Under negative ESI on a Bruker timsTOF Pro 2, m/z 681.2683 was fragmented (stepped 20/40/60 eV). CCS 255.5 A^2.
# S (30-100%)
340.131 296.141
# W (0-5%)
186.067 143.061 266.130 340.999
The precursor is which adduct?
[2M-H]-
Molecule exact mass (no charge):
341.1376
Write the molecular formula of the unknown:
C18H19N3O4
Formula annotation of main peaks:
340.131 C18H18N3O4-, 296.141 C17H18N3O2-, 186.067 C10H8N3O-
Inferred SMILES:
OC(=O)C12CCOCC1CN(C(=O)c1cc(-c3ccccc3)[nH]n1)C2
